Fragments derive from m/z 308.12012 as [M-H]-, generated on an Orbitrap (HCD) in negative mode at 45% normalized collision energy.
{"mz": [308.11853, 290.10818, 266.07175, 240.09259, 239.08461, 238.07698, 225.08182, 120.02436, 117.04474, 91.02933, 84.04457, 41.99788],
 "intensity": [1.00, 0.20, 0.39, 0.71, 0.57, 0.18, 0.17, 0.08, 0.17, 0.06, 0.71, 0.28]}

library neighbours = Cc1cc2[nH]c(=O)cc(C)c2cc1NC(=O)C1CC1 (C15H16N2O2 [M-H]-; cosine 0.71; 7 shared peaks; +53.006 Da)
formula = C18H16FN3O
diagnostic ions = 41.99788 = cyanate
class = Organoheterocyclic compounds > Azoles > Imidazoles
groups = amide; benzene ring; pyridine; imidazole; aryl fluoride
smiles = Cc1ccn2c(NC(=O)C3CC3)c(-c3ccc(F)cc3)nc2c1
name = N-[2-(4-fluorophenyl)-7-methylimidazo[1,2-a]pyridin-3-yl]cyclopropanecarboxamide
